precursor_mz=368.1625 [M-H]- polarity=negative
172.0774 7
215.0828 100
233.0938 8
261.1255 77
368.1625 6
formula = C20H23N3O4
precursor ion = C20H22N3O4-
smiles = CCOc1ccccc1C(=O)N1CCCC1C(=O)NCc1ccc(O)nc1
instrument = Bruker timsTOF Pro 2
collision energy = 20 eV
ccs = 191.3
